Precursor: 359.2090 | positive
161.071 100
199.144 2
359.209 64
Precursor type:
[M+H]+
Monoisotopic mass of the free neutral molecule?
358.2005
Possible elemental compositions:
C19H26N4O3 (+3.4 ppm), C11H31ClN8OS (-3.6 ppm), C18H30O7 (+7.2 ppm); 43 CHNOPSFCl formulas within 10 ppm
Give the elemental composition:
C19H26N4O3
For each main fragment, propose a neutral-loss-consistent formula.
161.071 C9H9N2O+
Structure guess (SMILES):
NC(=O)C1CCC(C2CCN(C(=O)c3ccc(NC4CC4)nc3)CC2)O1
Instrument:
Bruker timsTOF Pro 2
Collision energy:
20 eV
